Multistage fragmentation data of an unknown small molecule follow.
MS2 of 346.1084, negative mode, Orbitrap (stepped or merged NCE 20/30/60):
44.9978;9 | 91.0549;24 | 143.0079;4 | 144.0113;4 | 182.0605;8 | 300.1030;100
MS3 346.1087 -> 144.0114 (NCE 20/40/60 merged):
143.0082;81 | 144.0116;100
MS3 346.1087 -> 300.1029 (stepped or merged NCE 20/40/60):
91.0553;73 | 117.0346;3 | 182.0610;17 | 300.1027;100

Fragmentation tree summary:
C21H16NO4- -(CH2O2)-> C20H14NO2-
Q: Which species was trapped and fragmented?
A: [M+HCOO]-
Q: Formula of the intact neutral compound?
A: C20H15NO2
Q: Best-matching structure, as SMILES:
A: O=C(Cc1ccccc1)Nc1ccc2c(c1)oc1ccccc12
